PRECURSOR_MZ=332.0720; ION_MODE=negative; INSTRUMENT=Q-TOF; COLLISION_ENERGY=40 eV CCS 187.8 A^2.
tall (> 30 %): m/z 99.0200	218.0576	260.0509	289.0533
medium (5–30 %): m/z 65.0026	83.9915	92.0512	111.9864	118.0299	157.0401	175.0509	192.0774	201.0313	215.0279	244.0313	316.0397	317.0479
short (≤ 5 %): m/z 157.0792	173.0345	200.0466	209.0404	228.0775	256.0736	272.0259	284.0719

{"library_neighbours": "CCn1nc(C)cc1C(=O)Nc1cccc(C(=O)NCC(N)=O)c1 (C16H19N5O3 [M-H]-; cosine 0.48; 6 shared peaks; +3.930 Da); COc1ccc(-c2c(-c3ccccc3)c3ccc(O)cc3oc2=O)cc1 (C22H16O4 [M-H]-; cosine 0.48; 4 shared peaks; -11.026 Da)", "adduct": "[M-H]-", "formula": "C15H15N3O4S", "fragments": "218.0576 C10H8N3O3-; 118.0299 C7H4NO-; 99.0200 C3H3N2O2-", "name": "N-{4-[(carbamoylmethyl)carbamoyl]phenyl}-5-(methylsulfanyl)furan-2-carboxamide", "smiles": "c1(NC(=O)c2ccc(SC)o2)ccc(C(=O)NCC(N)=O)cc1"}
